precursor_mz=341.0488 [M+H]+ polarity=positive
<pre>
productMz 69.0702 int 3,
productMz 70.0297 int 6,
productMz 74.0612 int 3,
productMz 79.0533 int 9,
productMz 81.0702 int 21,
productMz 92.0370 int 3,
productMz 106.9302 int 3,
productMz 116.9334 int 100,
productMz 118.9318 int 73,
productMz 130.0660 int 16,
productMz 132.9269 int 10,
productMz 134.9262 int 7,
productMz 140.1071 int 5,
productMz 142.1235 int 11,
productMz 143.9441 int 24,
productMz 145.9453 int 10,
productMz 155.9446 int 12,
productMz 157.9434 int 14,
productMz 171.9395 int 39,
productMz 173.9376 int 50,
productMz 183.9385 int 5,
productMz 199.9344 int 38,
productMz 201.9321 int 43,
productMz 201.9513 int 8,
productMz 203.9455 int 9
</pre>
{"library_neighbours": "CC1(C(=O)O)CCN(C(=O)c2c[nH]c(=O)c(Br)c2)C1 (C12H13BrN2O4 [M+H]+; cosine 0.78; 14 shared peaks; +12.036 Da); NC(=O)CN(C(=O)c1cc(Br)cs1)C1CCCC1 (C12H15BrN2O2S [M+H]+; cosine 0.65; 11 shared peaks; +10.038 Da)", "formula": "C14H17BrN2O3", "groups": "amide; pyridine; morpholine; aryl bromide", "smiles": "O=C(c1c[nH]c(=O)c(Br)c1)N1CCOC2CCCCC21", "instrument": "Bruker timsTOF Pro 2", "collision_energy": "60 eV", "ccs": "172.2"}
